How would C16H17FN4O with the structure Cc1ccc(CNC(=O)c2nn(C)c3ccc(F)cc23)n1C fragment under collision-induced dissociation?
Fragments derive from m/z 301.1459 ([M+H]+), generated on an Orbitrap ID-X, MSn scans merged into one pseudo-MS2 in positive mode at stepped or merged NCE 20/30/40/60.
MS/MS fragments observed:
108.0807 999
93.0573 77
107.0729 72
65.0385 58
67.0542 55
41.0386 38
42.0339 37
56.0494 29
106.0651 25
66.0463 22
92.0494 20
